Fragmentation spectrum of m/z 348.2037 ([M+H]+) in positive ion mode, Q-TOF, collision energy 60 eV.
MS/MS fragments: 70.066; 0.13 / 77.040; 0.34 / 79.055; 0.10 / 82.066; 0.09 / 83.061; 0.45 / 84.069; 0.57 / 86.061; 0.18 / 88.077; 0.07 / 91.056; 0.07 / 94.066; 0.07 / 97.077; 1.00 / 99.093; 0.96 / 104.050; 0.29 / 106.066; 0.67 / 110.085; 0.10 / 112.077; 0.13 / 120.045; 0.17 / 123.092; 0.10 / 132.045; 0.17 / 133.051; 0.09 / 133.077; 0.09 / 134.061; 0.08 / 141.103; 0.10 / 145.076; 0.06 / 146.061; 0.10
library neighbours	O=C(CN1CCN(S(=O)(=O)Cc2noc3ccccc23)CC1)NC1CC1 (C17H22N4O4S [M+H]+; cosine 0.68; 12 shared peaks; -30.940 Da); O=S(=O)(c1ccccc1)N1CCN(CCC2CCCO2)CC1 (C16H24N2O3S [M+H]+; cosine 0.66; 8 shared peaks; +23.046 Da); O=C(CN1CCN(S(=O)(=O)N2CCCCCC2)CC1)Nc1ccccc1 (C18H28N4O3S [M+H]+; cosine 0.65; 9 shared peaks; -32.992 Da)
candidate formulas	C17H25N5O3 (+2.0 ppm), C17H33NO2S2 (+3.3 ppm), C14H29ClF3N3O (+3.7 ppm), C12H25F4N5O2 (+5.7 ppm), C16H29NO7 (+5.8 ppm); 24 CHNOPSFCl formulas within 10 ppm
formula	C17H25N5O3
precursor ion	C17H26N5O3+
fragments	99.093 C5H11N2+, 97.077 C5H9N2+, 84.069 C4H8N2+
diagnostic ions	77.040 = phenyl
smiles	CCOCC(O)CN1CCN(C(=O)Cn2nnc3ccccc32)CC1
